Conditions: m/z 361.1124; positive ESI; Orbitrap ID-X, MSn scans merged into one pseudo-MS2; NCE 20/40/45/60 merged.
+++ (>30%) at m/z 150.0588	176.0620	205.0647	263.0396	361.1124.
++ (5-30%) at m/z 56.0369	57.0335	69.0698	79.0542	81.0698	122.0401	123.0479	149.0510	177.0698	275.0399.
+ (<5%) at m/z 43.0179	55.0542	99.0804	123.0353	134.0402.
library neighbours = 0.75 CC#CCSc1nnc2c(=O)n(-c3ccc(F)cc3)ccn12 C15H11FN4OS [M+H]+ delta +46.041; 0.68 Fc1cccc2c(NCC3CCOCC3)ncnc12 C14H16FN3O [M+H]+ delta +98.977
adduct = [M+H]+
candidate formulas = C9H21FN6O4S2 (+0.4 ppm), C9H18F6N4O2S (-1.0 ppm), C17H17FN4O2S (-1.4 ppm); 55 CHNOPSFCl formulas within 5 ppm
formula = C17H17FN4O2S
fragments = 263.0396 C11H8FN4OS+, 81.0698 C6H9+, 79.0542 C6H7+
smiles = O=c1c2nnc(SCC3CCCOC3)n2ccn1-c1ccc(F)cc1
